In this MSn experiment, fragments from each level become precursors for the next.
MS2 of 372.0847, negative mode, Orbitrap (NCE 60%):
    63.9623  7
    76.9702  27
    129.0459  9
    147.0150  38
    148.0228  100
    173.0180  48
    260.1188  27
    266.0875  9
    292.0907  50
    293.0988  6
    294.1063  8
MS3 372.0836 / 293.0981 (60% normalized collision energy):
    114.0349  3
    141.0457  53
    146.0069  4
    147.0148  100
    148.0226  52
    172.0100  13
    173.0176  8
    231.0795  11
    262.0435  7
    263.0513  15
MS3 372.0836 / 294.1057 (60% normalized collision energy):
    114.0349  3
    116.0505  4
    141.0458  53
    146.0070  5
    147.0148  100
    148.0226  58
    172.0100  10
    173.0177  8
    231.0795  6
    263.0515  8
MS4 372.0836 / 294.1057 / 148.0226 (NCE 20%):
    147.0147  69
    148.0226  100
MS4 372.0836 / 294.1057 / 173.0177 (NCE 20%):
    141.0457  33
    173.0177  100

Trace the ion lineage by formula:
C18H18N3O2S2-, minus CH3O2S gives C17H15N3S-
C18H18N3O2S2-, minus CH2O2S gives C17H16N3S-, minus C8H11N gives C9H5N2S-
ADDUCT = [M-H]-
FORMULA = C18H19N3O2S2
SMILES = c1(-c2nc(-c3ccc(NS(C)(=O)=O)cc3)cs2)ccnc(CCC)c1
